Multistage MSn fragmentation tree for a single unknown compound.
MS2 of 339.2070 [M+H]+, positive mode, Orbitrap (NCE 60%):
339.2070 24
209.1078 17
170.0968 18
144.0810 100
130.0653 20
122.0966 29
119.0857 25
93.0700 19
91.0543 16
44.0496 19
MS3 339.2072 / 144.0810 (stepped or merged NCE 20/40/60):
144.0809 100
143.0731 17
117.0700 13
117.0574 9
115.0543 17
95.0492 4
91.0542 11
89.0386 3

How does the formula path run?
C21H27N2O2+, minus C11H17NO2 gives C10H10N+
1. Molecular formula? C21H26N2O2
2. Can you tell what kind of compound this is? Alkaloids and derivatives > Ibogan-type alkaloids
3. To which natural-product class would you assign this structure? Alkaloids > Tryptophan alkaloids
4. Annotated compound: Coronaridine
5. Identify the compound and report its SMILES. COC(=O)C12CC3CC(CC)C1N(CCc1c2[nH]c2ccccc12)C3
